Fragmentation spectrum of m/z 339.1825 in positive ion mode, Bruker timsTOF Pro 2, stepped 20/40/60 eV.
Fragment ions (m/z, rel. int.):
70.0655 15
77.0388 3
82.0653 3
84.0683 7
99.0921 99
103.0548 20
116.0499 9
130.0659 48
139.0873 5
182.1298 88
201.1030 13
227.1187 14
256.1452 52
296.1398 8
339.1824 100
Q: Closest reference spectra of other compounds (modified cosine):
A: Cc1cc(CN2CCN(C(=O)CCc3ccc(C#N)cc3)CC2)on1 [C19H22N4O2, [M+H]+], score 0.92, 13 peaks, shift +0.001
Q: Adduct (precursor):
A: [M+H]+
Q: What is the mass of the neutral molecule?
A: 338.1743
Q: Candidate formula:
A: C19H22N4O2
Q: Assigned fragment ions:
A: 256.1452 C15H18N3O+; 182.1298 C9H16N3O+; 130.0659 C9H8N+; 103.0548 C8H7+; 99.0921 C5H11N2+
Q: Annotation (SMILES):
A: Cc1cc(CN2CCN(C(=O)CCc3ccc(C#N)cc3)CC2)no1
